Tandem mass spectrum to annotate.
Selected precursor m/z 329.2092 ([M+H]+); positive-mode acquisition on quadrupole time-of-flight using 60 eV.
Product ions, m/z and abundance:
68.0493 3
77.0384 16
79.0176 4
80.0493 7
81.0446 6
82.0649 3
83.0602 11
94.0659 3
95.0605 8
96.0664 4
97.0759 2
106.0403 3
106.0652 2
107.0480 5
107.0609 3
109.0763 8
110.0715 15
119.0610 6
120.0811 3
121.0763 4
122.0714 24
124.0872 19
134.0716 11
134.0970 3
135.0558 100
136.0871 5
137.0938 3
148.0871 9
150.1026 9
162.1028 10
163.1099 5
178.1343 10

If [M+H]+ is correct, the neutral compound is 329.2092 - 1.0073 = 328.2019 Da.
10 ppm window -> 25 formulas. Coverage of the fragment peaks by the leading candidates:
C14H25FN6O2 -1.2 ppm, 98%
C17H24N6O +2.3 ppm, 98%
C15H29N4O2P -2.7 ppm, 98%
Parsimony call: C17H24N6O (+2.3 ppm, RDBE 9) beats C14H25FN6O2, which covers the fragments equally but needs more heteroatom kinds.
Proposed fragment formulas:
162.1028 C9H12N3+, loss of C8H13N3O
135.0558 C7H7N2O+, loss of C10H18N4
134.0716 C7H8N3+, loss of C10H17N3O
124.0872 C6H10N3+, loss of C11H15N3O
122.0714 C6H8N3+, loss of C11H17N3O
110.0715 C5H8N3+, loss of C12H17N3O
83.0602 C4H7N2+, loss of C13H18N4O
For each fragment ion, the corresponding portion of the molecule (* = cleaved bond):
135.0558 *C(=O)c1cc2n(n1)CCC2
110.0715 *N(*)c1cc(C)nn1C
Structure: Cc1cc(N2CCCC(NC(=O)c3cc4n(n3)CCC4)C2)n(C)n1 (C17H24N6O).
